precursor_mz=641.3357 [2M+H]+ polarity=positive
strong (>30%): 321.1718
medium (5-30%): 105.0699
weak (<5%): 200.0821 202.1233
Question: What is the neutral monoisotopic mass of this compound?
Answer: 320.1637
Question: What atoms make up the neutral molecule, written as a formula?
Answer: C19H20N4O
Question: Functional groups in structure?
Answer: lactam, nitrile, benzene ring, pyridine
Question: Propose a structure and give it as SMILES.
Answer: N#Cc1cccnc1NCC1CC(=O)N(CCc2ccccc2)C1
Question: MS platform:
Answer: Bruker timsTOF Pro 2
Question: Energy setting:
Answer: stepped 20/40/60 eV
Question: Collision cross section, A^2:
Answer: 247.9
